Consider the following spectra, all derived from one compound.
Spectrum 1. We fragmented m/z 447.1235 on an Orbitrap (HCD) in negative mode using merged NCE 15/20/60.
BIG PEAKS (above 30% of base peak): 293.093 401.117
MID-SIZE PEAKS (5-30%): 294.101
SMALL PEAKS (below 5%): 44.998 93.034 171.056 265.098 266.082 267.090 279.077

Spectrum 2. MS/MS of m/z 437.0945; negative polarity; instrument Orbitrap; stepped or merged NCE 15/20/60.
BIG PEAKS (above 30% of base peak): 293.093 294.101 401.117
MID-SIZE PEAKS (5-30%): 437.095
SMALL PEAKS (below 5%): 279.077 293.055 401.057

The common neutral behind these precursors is 402.1253 from 447.1235 as [M+HCOO]-; 402.1251 from 437.0945 as [M+Cl]-.
Formula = C20H22N2O5S
Fragments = from the [M+HCOO]- precursor, 401.117 C20H21N2O5S-, 293.093 C17H13N2O3-, 279.077 C16H11N2O3-
Smiles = CCCS(=O)(=O)N1CCCc2ccc(NC(=O)c3ccc4c(c3)OCO4)cc21
